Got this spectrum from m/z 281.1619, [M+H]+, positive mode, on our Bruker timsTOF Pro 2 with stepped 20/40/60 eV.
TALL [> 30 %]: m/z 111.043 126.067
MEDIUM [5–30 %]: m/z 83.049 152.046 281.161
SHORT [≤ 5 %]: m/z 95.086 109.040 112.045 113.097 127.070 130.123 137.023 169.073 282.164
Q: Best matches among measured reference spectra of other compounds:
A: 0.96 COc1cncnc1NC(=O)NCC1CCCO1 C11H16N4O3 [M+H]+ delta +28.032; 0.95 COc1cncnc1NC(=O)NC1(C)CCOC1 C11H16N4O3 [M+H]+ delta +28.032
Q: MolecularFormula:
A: C13H20N4O3
Q: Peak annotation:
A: 152.046 C6H6N3O2+; 130.123 C7H16NO+; 126.067 C5H8N3O+; 111.043 C6H7O2+; 83.049 C5H7O+
Q: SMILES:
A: COc1cncnc1NC(=O)NC(C)C1CCOCC1
